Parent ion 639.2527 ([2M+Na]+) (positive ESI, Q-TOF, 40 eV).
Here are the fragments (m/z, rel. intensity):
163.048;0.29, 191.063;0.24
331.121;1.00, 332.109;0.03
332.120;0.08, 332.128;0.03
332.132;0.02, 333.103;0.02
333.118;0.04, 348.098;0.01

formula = C14H20N4O2S
fragments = 163.048 C6H8N2NaO2+
groups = lactam; urea; thiazole
smiles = Cc1csc(C(NC(=O)NC2CCN(C)C2=O)C2CC2)n1
